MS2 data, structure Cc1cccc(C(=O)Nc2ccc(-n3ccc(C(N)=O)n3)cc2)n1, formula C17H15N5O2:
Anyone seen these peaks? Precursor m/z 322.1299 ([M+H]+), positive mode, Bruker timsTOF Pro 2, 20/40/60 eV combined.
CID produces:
(92.050,770),
(120.045,75),
(142.053,76),
(212.046,270),
(305.104,999),
(322.129,61)
